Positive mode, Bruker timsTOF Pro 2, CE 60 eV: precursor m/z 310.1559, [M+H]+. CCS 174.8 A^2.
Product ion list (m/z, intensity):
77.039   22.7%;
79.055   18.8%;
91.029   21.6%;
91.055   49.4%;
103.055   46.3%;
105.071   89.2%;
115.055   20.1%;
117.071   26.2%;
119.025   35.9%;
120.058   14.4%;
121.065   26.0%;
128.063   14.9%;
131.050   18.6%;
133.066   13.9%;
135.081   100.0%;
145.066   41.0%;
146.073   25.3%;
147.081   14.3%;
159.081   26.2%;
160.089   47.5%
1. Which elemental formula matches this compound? C18H19N3O2
2. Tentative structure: c1cc(OC)cc2c1CCN(C(=O)c1cc(C#N)c[nH]1)CC2C
